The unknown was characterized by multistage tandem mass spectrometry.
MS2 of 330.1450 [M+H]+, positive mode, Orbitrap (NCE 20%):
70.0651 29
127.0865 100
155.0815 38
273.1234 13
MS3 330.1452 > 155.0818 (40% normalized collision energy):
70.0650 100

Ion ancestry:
C17H20N3O4+ -(C10H9NO2)-> C7H11N2O2+
Formula	C17H19N3O4
Smiles	Cc1cc(=O)oc2cc(NC(=O)C3CCCN3C(=O)CN)ccc12
